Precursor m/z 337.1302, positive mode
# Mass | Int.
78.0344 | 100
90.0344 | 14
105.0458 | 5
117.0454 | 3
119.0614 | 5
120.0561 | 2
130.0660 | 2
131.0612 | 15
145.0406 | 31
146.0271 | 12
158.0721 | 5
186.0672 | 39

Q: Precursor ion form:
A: [M+H]+
Q: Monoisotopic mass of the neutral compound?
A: 336.1222
Q: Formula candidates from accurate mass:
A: C11H16N10OS (0.0 ppm), C10H18ClFN8O2 (+1.2 ppm), C18H16N4O3 (+2.0 ppm), C9H21N8O2PS (-4.9 ppm), C11H21FN6OS2 (+8.0 ppm); 67 CHNOPSFCl formulas within 10 ppm
Q: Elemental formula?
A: C18H16N4O3
Q: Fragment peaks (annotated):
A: 186.0672 C10H8N3O+, 90.0344 C6H4N+, 78.0344 C5H4N+
Q: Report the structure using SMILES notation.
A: COC(=O)c1ccccc1NC(=O)c1cnn(-c2ccccn2)c1C
Q: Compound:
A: methyl 2-[5-methyl-1-(pyridin-2-yl)-1H-pyrazole-4-amido]benzoate
Q: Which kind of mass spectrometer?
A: Bruker timsTOF Pro 2
Q: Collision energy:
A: 60 eV
Q: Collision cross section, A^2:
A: 181.3
